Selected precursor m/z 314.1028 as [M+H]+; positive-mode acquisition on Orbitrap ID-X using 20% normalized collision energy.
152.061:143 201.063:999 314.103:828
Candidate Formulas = C18H19NS2 (-1.2 ppm), C13H11F4N5 (+1.5 ppm), C18H11N5O (-2.7 ppm); 21 CHNOPSFCl formulas within 5 ppm
Formula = C13H11F4N5
Fragments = 201.063 C9H8F3N2+, 152.061 C7H7FN3+
Smiles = Fc1cncnc1NC1CN(c2cc(C(F)(F)F)ccn2)C1
